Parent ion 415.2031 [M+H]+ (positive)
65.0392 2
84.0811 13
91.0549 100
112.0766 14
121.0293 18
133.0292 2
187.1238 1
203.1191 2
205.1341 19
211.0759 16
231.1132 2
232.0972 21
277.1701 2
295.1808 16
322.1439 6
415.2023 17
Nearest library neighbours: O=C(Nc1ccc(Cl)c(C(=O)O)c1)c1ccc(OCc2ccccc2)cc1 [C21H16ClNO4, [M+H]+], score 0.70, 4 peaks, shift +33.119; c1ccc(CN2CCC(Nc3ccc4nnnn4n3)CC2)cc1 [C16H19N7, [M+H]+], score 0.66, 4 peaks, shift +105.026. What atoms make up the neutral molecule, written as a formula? C26H26N2O3. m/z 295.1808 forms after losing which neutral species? C7H4O2. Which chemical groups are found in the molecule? amide, benzene ring, piperidine. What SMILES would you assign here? O=C(Nc1ccccc1)C1CCN(C(=O)c2ccccc2OCc2ccccc2)CC1. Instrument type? Bruker timsTOF Pro 2. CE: stepped 20/40/60 eV. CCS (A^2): 202.9.
